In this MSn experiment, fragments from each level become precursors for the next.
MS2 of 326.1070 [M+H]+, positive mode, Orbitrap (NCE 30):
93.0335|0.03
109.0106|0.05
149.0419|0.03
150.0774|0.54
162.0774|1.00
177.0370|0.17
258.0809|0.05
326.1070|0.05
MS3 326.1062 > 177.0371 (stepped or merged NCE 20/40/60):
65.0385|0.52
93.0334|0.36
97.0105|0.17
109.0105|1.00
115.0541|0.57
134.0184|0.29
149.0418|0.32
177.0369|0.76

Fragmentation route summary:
C16H16N5OS+ -(C6H7N5)-> C10H9OS+
{"formula": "C16H15N5OS", "smiles": "Cn1cnc2c(NCC(c3ccsc3)c3ccco3)ncnc21"}
